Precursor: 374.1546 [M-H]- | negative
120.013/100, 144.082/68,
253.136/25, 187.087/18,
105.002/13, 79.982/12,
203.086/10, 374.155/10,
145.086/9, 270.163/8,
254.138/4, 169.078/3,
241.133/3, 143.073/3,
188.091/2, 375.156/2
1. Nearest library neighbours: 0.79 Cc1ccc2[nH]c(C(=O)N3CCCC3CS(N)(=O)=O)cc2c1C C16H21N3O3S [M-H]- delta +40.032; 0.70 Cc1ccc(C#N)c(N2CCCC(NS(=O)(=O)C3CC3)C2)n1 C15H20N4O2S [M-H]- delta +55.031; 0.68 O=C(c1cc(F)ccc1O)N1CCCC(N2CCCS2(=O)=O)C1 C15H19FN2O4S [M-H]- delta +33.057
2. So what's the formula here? C19H25N3O3S
3. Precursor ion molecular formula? C19H24N3O3S-
4. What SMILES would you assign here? Cc1ccc2[nH]c(C(=O)NC3CCCN(S(=O)(=O)C4CC4)C3)cc2c1C
5. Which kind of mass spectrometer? Bruker timsTOF Pro 2
6. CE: 40 eV
7. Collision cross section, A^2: 190.3
